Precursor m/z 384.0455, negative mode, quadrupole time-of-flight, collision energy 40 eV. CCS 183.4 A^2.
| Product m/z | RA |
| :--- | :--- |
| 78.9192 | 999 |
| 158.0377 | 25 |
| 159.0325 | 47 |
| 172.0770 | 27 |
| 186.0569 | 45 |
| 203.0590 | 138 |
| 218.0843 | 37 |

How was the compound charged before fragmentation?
[M-H]-
What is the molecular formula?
C16H20BrNO5
Fragment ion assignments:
218.0843 C12H12NO3-, 203.0590 C11H9NO3-, 186.0569 C11H8NO2-, 78.9192 Br-
RDB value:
7
Please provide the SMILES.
CCCOc1c(Br)cc(C(=O)N2CCCC2C(=O)O)cc1OC
